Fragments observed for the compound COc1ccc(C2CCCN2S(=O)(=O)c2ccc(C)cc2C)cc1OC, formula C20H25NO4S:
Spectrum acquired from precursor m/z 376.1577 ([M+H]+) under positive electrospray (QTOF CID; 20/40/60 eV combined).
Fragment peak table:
strong (>30%): 191.108
medium (5-30%): 160.089 145.066 238.090 105.070 176.086 159.081
weak (<5%): 161.061 121.065 144.058 169.032 117.071 376.159 129.071 147.081 91.055 149.060 115.055 178.097 151.076
CCS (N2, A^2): 178.8
